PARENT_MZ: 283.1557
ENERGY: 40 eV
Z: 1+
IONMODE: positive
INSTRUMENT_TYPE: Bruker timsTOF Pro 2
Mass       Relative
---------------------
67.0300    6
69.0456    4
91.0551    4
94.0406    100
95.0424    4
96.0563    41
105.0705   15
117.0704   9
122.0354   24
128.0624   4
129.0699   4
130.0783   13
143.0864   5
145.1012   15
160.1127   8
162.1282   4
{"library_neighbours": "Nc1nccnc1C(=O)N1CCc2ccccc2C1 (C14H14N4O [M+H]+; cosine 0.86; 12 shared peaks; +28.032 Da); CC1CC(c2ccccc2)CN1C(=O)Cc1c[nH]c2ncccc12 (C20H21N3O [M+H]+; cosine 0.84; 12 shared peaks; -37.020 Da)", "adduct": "[M+H]+", "neutral_mass": "282.1481", "candidate_formulas": "C16H18N4O (+1.3 ppm), C8H22N6O3S (+3.6 ppm), C15H23ClN2O (-5.2 ppm), C12H26O5S (-5.9 ppm), C9H23N4O4P (+9.7 ppm); 19 CHNOPSFCl formulas within 10 ppm", "formula": "C16H18N4O", "smiles": "Cc1ccccc1C1CCN(C(=O)c2nccnc2N)C1"}
